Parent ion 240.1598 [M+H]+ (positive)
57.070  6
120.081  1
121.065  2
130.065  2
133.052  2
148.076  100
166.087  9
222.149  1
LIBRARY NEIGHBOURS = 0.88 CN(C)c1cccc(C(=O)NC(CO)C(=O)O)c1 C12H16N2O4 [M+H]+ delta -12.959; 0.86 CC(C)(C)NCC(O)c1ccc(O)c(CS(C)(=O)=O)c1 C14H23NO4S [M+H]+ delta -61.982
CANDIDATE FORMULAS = C6H21N7OS (-1.3 ppm), C13H21NO3 (+1.6 ppm), C11H23F2NS (+2.5 ppm), C10H22FNO4 (-3.2 ppm)
FORMULA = C13H21NO3
DIAGNOSTIC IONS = 57.070 = butyl cation
CLASS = Benzenoids > Benzene and substituted derivatives > Benzyl alcohols
SMILES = CC(C)(C)NCC(O)c1ccc(O)c(CO)c1
NAME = Salbutamol
INSTRUMENT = Orbitrap ID-X
COLLISION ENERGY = NCE 30%
